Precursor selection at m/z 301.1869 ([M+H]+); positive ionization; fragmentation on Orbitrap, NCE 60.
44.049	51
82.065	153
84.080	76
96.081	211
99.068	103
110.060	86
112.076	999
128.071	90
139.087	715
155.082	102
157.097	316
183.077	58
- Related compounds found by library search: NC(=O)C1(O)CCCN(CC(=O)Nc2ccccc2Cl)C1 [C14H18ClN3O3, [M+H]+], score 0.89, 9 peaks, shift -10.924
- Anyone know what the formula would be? C13H24N4O4
- Notes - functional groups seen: amide; imide; alcohol; tertiary amine; urea; piperidine
- Proposed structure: CCCCNC(=O)NC(=O)CN1CCCC(O)(C(N)=O)C1
